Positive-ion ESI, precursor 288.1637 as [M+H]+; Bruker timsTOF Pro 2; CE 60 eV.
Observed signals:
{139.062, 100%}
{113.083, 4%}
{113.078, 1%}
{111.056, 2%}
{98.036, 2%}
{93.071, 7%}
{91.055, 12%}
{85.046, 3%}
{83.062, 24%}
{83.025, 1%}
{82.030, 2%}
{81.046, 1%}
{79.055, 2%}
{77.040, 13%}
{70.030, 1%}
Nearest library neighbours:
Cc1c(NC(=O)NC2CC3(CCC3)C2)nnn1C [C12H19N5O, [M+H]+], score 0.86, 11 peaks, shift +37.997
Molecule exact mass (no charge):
287.1558
Possible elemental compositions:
C12H19F2N5O (+2.3 ppm), C11H23F2NO5 (+6.9 ppm), C7H22FN7O2S (+8.5 ppm); 11 CHNOPSFCl formulas within 10 ppm
Molecular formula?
C12H19F2N5O
Connectivity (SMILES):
Cc1c(NC(=O)NCC2CCCCC2(F)F)nnn1C
